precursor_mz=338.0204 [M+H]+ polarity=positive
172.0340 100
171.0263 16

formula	C15H16BrNOS
fragments	172.0340 C11H8S+, 171.0263 C11H7S+
smiles	Brc1cc(CN2CCOCC2)c(-c2ccccc2)s1
instrument	Orbitrap ID-X
collision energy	60% (normalized)
